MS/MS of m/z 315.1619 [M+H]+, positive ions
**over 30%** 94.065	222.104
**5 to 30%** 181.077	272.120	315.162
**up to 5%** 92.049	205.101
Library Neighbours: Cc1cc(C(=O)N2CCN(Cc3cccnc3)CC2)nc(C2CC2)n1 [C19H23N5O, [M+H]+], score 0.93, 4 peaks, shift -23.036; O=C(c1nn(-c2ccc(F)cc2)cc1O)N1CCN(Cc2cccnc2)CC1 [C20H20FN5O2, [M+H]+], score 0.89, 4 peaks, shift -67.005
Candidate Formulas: C17H19FN4O (+1.1 ppm), C14H28F2OS2 (-1.1 ppm), C14H20F2N4O2 (-2.6 ppm), C16H24ClFN2O (-4.8 ppm); 15 CHNOPSFCl formulas within 5 ppm
Formula: C17H19FN4O
Rdbe: 10
Smiles: Cc1nc(C(=O)N2CCN(Cc3cccnc3)CC2)ccc1F
Instrument: Orbitrap ID-X
Collision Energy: 20% (normalized)
